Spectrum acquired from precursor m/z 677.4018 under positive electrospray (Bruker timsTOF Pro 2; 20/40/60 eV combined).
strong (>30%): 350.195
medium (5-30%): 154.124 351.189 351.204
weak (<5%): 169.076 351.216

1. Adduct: [2M+Na]+
2. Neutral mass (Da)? 327.2059
3. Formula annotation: C18H25N5O
4. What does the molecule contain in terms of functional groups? tertiary amine; benzene ring; morpholine
5. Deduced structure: Cc1cccc(C)c1-n1nnnc1CN1CCOC2CCCCC21
